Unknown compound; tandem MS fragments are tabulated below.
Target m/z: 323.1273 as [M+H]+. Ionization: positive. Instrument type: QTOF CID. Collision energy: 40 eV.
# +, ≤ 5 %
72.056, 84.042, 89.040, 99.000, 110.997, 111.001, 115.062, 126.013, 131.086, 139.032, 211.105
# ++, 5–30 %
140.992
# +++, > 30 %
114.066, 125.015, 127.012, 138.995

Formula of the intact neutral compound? C15H19ClN4O2. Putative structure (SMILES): Cc1nc(CNC(=O)NCC(C)(C)c2ccccc2Cl)no1.
